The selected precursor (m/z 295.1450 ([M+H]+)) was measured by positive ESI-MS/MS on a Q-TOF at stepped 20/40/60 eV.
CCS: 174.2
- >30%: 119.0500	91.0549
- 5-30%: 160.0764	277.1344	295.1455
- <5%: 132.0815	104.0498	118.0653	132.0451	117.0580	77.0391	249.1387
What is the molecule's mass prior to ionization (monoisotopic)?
294.1368
Precursor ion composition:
C18H19N2O2+
Fragment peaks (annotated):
277.1344 C18H17N2O+; 160.0764 C10H10NO+; 119.0500 C8H7O+; 91.0549 C7H7+
Composition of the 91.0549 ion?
C7H7+
Losses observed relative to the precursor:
H2O (water) to 277.1344
Top-ranked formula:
C18H18N2O2
rdbe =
11
Identify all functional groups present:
amide; lactam; benzene ring
SMILES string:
Cc1cccc(C(=O)NC2CCN(c3ccccc3)C2=O)c1
Substance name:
3-methyl-N-(2-oxo-1-phenylpyrrolidin-3-yl)benzamide
